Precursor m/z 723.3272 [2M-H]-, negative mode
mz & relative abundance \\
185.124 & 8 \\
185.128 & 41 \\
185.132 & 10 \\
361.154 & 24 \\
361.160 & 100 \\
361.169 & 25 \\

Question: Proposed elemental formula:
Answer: C19H26N2O3S
Question: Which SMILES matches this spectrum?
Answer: CCN(CC(=O)O)C1CCN(C(=O)C2SCCc3ccccc32)CC1
Question: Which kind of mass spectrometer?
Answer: Bruker timsTOF Pro 2
Question: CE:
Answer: 40 eV
Question: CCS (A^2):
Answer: 264.0
